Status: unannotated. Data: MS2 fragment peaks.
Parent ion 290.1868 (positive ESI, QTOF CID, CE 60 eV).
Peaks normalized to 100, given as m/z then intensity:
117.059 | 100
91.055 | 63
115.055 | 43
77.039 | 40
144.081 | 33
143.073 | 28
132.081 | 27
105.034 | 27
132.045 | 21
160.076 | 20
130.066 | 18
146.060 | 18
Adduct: [M+H]+
Formula: C16H23N3O2
Smiles: N1(C(=O)c2ccccc2N2CCOCC2)CCCC(N)C1
